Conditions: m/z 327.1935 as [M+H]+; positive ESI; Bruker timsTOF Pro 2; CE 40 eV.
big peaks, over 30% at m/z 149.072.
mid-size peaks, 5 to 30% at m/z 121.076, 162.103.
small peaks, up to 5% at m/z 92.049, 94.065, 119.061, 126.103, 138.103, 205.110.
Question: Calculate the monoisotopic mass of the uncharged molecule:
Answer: 326.1855
Question: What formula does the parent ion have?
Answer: C17H23N6O+
Question: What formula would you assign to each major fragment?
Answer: 162.103 C9H12N3+, 149.072 C8H9N2O+, 121.076 C7H9N2+
Question: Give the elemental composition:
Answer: C17H22N6O
Question: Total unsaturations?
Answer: 10
Question: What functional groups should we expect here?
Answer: amide; aniline nitrogen; pyridine; pyrrolidine
Question: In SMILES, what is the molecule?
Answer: CN(C)c1ccncc1C(=O)NCC1CCCN1c1cccnn1
